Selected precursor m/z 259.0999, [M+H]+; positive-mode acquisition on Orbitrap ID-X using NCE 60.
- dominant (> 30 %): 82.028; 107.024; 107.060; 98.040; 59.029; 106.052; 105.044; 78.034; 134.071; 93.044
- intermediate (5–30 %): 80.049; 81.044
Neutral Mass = 258.0928
Precursor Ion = C10H13F2N4O2+
Fragments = 134.071 C7H8N3+, 107.024 C5H3N2O+, 105.044 C6H5N2+, 93.044 C5H5N2+, 59.029 C3H4F+
Formula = C10H12F2N4O2
Rdbe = 6
Groups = aniline nitrogen; nitrile; pyrimidine
Smiles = Cn1c(NCC(C)(F)F)c(C#N)c(=O)n(C)c1=O
